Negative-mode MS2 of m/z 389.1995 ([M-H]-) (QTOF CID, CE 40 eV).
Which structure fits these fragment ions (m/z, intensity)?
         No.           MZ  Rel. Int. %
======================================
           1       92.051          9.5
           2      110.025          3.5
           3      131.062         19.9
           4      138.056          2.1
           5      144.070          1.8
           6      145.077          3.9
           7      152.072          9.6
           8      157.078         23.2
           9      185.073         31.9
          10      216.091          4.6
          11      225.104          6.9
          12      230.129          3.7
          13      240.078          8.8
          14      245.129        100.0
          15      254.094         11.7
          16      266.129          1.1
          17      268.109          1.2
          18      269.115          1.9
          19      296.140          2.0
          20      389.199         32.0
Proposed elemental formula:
C23H26N4O2
Predicted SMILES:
CCN(C(=O)CCc1nc2c(C)cccc2[nH]1)C1CCN(c2ccccc2)C1=O
